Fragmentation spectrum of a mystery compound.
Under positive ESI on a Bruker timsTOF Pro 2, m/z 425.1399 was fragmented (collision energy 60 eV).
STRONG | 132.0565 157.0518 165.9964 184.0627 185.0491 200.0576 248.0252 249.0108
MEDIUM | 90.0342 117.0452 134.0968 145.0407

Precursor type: [M+H]+
Chemical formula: C20H20N6O3S
Identify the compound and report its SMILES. C(=O)(c1nc2n(n1)-c1ccccc1S(=O)(=O)N2)N1CCN(C)CC1c1ccccc1
